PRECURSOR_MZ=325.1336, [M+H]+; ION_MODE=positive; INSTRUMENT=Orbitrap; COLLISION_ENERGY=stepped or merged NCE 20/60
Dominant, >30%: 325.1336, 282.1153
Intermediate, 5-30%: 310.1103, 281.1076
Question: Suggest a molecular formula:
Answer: C22H16N2O
Question: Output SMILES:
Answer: COc1ccc2[nH]c3c(-c4cccc5ccccc45)nccc3c2c1
